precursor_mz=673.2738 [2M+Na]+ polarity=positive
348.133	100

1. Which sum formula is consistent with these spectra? C18H19N3O3
2. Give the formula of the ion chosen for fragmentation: C36H38N6NaO6+
3. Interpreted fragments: 348.133 C18H19N3NaO3+
4. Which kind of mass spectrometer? Bruker timsTOF Pro 2
5. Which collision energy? 20/40/60 eV combined
6. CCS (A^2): 266.9
